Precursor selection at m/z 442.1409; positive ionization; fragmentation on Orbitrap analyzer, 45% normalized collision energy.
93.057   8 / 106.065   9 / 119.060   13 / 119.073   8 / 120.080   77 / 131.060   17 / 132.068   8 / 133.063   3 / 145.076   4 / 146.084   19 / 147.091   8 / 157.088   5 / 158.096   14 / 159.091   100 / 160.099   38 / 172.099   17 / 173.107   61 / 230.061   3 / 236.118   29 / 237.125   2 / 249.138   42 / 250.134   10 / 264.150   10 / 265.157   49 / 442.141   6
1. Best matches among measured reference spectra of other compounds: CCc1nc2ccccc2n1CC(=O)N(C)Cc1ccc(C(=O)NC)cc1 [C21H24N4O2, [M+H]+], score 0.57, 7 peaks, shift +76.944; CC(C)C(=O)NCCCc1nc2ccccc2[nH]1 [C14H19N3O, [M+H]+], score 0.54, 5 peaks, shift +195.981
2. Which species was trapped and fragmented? [M+H]+
3. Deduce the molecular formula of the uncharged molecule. C23H21F2N3O2S
4. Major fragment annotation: 249.138 C17H17N2+, 236.118 C15H14N3+, 173.107 C11H13N2+, 160.099 C10H12N2+, 159.091 C10H11N2+, 146.084 C9H10N2+, 131.060 C8H7N2+, 120.080 C8H10N+
5. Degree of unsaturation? 14
6. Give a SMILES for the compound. CCn1c(CCc2ccccc2NS(=O)(=O)c2cc(F)ccc2F)nc2ccccc21
7. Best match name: N-{2-[2-(1-ETHYL-1H-1,3-BENZODIAZOL-2-YL)ETHYL]PHENYL}-2,5-DIFLUOROBENZENE-1-SULFONAMIDE
